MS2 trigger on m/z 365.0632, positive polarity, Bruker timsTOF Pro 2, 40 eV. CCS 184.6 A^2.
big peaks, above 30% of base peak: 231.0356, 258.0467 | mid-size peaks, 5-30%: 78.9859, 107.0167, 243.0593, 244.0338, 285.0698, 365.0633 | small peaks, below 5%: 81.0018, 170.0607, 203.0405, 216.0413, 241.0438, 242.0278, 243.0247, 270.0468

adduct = [M+H]+
formula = C16H16N2O4S2
smiles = COc1ccc(-c2cc3ncn(CCS(C)(=O)=O)c(=O)c3s2)cc1
